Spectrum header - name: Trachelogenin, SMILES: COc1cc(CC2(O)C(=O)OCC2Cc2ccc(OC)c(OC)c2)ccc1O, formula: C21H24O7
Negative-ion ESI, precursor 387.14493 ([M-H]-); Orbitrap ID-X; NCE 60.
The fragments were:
#mz;RA;label
99.00808;1.00;C4H3O3-
59.01322;0.79;C2H3O2-
71.01321;0.48;C3H3O2-
89.02376;0.27;C3H5O3-
136.05212;0.27;C8H8O2-
121.02876;0.23;C7H5O2-
101.02376;0.20;C4H5O3-
193.08591;0.15;C11H13O3-
73.02882;0.14;C3H5O2-
113.02374;0.14;C5H5O3-
163.03920;0.13;C9H7O3-
122.03661;0.10;C7H6O2-
55.01831;0.10;C3H3O-
85.02876;0.07;C4H5O2-
97.02883;0.07;C5H5O2-
177.05479;0.05;C10H9O3-
44.99766;0.05;CHO2-
83.01328;0.05;C4H3O2-
119.03438;0.04;
137.02368;0.03;
